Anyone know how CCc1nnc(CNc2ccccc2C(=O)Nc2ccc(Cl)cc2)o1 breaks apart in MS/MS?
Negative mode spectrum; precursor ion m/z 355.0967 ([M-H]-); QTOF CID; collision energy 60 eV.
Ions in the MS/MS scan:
{77.039  20 = C6H5-; 92.051  9 = C6H6N-; 97.041  32 = C4H5N2O-; 102.035  8 = C7H4N-; 103.038  5; 126.012  100 = C6H5ClN-; 151.990  4 = C7H3ClNO-; 156.033  64}
